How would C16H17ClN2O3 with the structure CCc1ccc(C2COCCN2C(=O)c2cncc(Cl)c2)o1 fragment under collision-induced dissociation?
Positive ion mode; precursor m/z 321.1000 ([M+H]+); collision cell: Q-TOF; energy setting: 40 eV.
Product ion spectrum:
data = [(236.048,100),(139.990,95),(111.996,42),(183.033,32),(221.024,24),(142.006,21),(109.065,10),(127.019,10)]
Ion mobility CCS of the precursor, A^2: 175.8
